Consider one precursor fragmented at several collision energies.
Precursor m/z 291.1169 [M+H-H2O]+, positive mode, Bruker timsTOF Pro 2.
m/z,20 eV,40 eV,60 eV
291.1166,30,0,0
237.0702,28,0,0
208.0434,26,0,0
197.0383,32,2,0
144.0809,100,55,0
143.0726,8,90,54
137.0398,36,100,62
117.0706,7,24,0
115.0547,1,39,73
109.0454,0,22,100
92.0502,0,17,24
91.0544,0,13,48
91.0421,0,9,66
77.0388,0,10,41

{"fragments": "237.0702 C11H13N2O2S+; 208.0434 C10H10NO2S+; 197.0383 C8H9N2O2S+; 144.0809 C10H10N+; 143.0726 C10H9N+; 115.0547 C9H7+; 92.0502 C6H6N+; 91.0544 C7H7+", "formula": "C15H20N2O3S", "smiles": "CC#CCNc1cccc(S(=O)(=O)N2CCC(O)CC2)c1"}
